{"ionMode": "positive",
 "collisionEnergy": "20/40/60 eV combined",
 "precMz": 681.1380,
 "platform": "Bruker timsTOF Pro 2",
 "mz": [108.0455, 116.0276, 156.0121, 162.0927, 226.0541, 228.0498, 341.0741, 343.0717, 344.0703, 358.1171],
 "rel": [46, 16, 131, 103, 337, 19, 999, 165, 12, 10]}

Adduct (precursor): [2M+H]+
Identify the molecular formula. C13H16N4O3S2
Major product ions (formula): 162.0927 C10H12NO+; 156.0121 C6H6NO2S+
Suggested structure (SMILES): Cc1nnc(NS(=O)(=O)c2ccc(NC(=O)C(C)C)cc2)s1
